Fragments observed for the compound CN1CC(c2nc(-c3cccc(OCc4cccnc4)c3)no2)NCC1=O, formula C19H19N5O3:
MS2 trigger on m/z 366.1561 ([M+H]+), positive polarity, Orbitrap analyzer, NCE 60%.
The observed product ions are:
+++ (30-100%) | 93.0576, 85.0762
++ (5-30%) | 113.0713, 44.0496, 92.0497, 42.0340
+ (0-5%) | 83.0605
